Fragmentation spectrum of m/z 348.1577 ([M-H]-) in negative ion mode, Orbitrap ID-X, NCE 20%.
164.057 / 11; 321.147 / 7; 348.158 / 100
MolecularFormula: C18H19N7O. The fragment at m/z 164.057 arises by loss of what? C12H12N2. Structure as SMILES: Cc1ccc(C)c(-n2ncc(Nc3nc4c(cnn4C)c(=O)[nH]3)c2C)c1.
